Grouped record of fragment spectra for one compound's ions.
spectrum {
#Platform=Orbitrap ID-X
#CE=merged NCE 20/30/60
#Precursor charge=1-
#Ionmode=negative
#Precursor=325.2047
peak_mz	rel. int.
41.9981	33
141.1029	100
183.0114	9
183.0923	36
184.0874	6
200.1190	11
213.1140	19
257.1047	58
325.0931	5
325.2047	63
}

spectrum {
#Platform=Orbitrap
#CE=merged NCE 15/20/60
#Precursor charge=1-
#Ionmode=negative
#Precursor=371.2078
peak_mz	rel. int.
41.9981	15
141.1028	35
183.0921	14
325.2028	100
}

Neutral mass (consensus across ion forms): 326.2120 from 325.2047 as [M-H]-, 326.2096 from 371.2078 as [M+HCOO]-
Q: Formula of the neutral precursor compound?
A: C19H26N4O
Q: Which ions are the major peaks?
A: from the [M-H]- precursor, 213.1140 C12H13N4-; 200.1190 C12H14N3-; 183.0923 C12H11N2-; 141.1029 C7H13N2O-; 41.9981 CNO-
Q: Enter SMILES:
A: CCC(NC(=O)CCC1CCNC1)c1ncc(-c2ccccc2)[nH]1
